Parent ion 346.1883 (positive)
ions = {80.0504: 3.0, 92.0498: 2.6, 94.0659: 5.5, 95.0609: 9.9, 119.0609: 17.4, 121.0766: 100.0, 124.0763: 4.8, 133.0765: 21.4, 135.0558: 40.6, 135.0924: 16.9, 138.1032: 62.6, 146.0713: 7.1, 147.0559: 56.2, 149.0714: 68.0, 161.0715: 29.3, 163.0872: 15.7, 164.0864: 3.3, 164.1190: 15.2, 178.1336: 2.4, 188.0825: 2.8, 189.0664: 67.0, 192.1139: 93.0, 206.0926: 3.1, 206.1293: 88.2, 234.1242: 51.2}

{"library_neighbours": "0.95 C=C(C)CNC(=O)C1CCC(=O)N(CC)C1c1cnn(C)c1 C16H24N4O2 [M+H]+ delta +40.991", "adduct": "[M+H]+", "formula": "C17H23N5O3", "groups": "amide, lactam, pyrazole", "smiles": "CCN1C(=O)CCC(C(=O)N(C)Cc2ccon2)C1c1cnn(C)c1", "name": "1-ethyl-N-methyl-2-(1-methyl-1H-pyrazol-4-yl)-N-[(1,2-oxazol-3-yl)methyl]-6-oxopiperidine-3-carboxamide", "instrument": "Bruker timsTOF Pro 2", "collision_energy": "40 eV", "ccs": "181.7"}
